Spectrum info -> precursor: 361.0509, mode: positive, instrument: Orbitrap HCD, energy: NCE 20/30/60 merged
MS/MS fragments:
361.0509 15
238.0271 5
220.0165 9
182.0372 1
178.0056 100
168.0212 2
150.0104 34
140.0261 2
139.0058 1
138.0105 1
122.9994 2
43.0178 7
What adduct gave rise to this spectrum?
[M+H]+
What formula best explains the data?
C18H14Cl2N2O2
Enter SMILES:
Cc1onc(-c2ccccc2Cl)c1C(=O)N(C)c1ccc(Cl)cc1
Give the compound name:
TGR5 Receptor Agonist
